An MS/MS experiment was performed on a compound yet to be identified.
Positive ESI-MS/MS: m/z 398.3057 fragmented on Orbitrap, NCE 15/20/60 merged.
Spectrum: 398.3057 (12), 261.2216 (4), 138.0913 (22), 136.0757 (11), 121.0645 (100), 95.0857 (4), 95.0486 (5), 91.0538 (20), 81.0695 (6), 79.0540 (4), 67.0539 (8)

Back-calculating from [M+H]+, 398.3057 - 1.0073 yields a neutral mass of 397.2984 Da.
Tolerance 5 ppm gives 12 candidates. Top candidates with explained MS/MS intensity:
C26H39NO2 +0.9 ppm, 97%
C23H40FNO3 -2.0 ppm, 97%
C19H36FN7O +4.7 ppm, 100%
Candidate C26H39NO2 preferred (+0.9 ppm, RDBE 8); candidates such as C19H36FN7O achieve the same coverage only with more heteroatom kinds.
Main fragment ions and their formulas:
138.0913 C8H12NO+, loss of C18H28O
136.0757 C8H10NO+, loss of C18H30O
121.0645 C8H9O+, loss of C18H31NO
91.0538 C7H7+, loss of C19H33NO2; benzyl/tropylium
67.0539 C5H7+, loss of C21H33NO2
The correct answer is FZ9FWW7N2Q, C26H39NO2, SMILES CCC=CCC=CCC=CCCCCCCCC(=O)NCc1cccc(OC)c1.
To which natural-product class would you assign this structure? Fatty acids; Fatty amides
